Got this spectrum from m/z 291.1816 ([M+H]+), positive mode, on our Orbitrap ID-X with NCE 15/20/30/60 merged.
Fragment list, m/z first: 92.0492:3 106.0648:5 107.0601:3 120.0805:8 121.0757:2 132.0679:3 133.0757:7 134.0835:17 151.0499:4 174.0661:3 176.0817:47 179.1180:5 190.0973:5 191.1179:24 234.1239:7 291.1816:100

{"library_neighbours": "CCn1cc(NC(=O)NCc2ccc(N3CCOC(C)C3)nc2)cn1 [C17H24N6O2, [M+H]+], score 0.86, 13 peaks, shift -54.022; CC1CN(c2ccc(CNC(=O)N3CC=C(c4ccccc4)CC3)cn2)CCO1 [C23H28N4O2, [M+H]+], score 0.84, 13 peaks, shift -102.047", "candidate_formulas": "C15H22N4O2 (+0.2 ppm), C10H22F4N4O (+4.7 ppm), C14H26O6 (+4.8 ppm); 7 CHNOPSFCl formulas within 5 ppm", "formula": "C15H22N4O2", "precursor_ion": "C15H23N4O2+", "fragments": "191.1179 C11H15N2O+, 176.0817 C9H10N3O+, 134.0835 C8H10N2+", "groups": "urea, pyridine, morpholine", "smiles": "CC1CN(c2ccc(CNC(=O)NC3CC3)cn2)CCO1"}
